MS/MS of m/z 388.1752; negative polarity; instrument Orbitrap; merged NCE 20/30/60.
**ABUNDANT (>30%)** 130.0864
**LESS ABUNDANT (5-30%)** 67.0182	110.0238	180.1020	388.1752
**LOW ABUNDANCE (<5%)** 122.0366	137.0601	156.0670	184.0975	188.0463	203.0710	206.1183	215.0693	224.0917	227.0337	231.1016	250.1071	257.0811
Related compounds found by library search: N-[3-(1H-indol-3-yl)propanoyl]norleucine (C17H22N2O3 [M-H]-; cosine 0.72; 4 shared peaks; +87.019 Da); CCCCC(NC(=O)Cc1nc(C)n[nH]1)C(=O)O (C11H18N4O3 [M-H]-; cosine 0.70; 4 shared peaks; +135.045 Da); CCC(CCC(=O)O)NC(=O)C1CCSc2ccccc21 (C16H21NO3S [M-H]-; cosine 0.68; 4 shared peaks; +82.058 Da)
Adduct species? [M-H]-
Neutral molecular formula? C21H27NO6
What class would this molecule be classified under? Amino acids, peptides, and analogues
Any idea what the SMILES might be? COc1ccc2c(C)c(CCC(=O)NC(CC(C)C)C(=O)O)c(=O)oc2c1C
Can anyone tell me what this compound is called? EiM07-28543
